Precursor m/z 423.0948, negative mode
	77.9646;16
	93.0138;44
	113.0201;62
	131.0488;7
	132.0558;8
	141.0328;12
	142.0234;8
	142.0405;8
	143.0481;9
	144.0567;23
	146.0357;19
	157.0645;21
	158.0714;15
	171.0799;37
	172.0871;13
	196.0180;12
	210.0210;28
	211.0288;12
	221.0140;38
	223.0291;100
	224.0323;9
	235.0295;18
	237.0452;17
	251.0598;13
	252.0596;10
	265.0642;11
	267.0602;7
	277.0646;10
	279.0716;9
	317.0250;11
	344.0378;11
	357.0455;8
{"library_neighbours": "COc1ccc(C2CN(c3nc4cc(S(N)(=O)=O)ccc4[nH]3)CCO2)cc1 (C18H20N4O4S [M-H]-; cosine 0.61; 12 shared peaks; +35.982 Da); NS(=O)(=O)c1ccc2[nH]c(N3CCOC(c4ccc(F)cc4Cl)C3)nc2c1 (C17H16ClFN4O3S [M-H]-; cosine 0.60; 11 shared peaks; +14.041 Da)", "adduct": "[M-H]-", "neutral_mass": "424.1017", "formula": "C18H18F2N4O4S", "fragments": "223.0291 C8H7N4O2S-, 221.0140 C8H5N4O2S-, 144.0567 C8H6N3-, 113.0201 C6H3F2-, 93.0138 C6H2F-", "rdbe": "11", "smiles": "COc1cc(F)cc(F)c1C1CN(c2nc3cc(S(N)(=O)=O)ccc3[nH]2)CCO1", "instrument": "Bruker timsTOF Pro 2", "collision_energy": "60 eV", "ccs": "211.7"}
